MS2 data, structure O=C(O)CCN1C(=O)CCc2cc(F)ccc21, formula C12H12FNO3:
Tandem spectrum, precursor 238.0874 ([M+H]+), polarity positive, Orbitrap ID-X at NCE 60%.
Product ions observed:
[55.0176,46] C3H3O+, [103.0539,12] C8H7+, [124.0554,12] C7H7FN+, [130.0648,30] C9H8N+, [135.0475,27] C8H6FN+, [148.0554,8] C9H7FN+, [150.0710,100] C9H9FN+, [166.0660,34] C9H9FNO+
